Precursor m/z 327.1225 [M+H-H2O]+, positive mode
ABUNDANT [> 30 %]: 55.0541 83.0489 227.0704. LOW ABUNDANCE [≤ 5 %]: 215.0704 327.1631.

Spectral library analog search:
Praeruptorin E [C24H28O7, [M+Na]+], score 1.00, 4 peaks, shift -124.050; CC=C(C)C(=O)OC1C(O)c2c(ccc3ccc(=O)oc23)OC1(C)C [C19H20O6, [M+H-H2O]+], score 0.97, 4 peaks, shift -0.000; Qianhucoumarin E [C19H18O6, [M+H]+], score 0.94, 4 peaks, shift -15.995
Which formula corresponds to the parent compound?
C19H20O6
Annotated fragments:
227.0704 C14H11O3+, 215.0704 C13H11O3+, 83.0489 C5H7O+, 55.0541 C4H7+
Chemotaxonomic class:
Coumarins and derivatives / Pyranocoumarins
Compound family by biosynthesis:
Shikimates and Phenylpropanoids; Coumarins; Pyranocoumarins
Substructure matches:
ester; alcohol; benzene ring
Name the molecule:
Qianhucoumarin A
Structure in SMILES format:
CC=C(C)C(=O)OC1c2c(ccc3ccc(=O)oc23)OC(C)(C)C1O
Reported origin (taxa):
Peucedanum japonicum
MS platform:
Orbitrap ID-X
Energy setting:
NCE 30
